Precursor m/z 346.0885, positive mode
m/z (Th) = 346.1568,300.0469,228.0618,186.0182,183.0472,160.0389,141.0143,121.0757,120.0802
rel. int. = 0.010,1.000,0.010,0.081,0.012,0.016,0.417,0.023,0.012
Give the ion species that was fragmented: [M+H]+. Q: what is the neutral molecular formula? C18H13F2NO4. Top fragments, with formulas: 300.0469 C16H8F2NO3+, 186.0182 C10H4NO3+, 141.0143 C7H3F2O+. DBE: 12. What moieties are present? ester, amide, benzene ring, furan, aryl fluoride. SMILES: CCOC(=O)c1oc2ccccc2c1NC(=O)c1c(F)cccc1F. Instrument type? Orbitrap ID-X. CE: 30% (normalized).
